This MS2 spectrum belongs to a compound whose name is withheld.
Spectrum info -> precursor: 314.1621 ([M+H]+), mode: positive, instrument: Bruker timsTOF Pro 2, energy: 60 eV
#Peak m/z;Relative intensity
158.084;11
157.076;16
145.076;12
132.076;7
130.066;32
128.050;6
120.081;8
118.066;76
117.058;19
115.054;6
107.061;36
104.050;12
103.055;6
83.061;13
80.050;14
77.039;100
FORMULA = C16H19N5O2
NAME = N-{1-[3-(methoxymethyl)-1,2,4-oxadiazol-5-yl]ethyl}-5-methyl-1-phenyl-1H-pyrazol-4-amine
SMILES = COCc1noc(C(C)Nc2cnn(-c3ccccc3)c2C)n1
